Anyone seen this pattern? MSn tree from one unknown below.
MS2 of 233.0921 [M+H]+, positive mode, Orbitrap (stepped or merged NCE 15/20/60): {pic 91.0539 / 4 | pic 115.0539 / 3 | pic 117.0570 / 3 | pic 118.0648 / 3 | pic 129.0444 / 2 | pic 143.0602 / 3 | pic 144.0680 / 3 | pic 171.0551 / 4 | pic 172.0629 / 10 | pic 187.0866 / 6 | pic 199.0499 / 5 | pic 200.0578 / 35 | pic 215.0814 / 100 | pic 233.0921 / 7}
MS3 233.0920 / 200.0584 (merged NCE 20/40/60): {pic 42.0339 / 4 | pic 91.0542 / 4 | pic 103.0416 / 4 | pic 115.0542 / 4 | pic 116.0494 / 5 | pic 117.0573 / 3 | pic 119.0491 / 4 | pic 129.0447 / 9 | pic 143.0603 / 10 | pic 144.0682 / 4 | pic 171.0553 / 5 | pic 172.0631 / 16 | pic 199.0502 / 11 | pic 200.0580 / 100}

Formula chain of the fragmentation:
C12H13N2O3+, minus CH5O gives C11H8N2O2+
1. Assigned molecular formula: C12H12N2O3
2. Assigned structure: Cn1cc(C(=O)O)c(-c2ccccc2OC)n1
